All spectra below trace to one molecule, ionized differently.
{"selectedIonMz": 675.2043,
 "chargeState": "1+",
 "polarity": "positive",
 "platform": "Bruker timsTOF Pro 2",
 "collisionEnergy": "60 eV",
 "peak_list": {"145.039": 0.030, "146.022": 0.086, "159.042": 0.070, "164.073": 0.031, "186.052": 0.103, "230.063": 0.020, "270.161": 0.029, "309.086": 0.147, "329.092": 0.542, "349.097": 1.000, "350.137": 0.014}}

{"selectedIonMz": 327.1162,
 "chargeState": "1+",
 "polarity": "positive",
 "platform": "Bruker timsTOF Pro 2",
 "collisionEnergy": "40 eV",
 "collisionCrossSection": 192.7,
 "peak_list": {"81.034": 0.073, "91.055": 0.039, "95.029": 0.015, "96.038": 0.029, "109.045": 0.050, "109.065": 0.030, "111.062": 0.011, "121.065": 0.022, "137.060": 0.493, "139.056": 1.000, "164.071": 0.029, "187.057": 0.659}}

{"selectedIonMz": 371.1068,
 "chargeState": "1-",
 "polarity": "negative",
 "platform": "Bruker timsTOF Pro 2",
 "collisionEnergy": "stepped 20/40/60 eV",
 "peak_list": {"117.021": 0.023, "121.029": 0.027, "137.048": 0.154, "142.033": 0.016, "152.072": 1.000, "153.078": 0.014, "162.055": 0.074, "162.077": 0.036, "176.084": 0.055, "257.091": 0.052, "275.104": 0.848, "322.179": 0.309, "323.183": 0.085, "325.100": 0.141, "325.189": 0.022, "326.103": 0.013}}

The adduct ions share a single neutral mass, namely 326.1075 from 675.2043 as [2M+Na]+, 326.1089 from 327.1162 as [M+H]+, 326.1086 from 371.1068 as [M+HCOO]-.
1. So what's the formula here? C15H16F2N2O4
2. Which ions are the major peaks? from the [M+H]+ precursor, 187.057 C9H9F2O2+, 139.056 C8H8FO+, 137.060 C8H9O2+, 109.045 C7H6F+, 81.034 C5H5O+
3. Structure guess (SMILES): COc1ccc(CNC(=O)NCc2ccco2)c(OC(F)F)c1
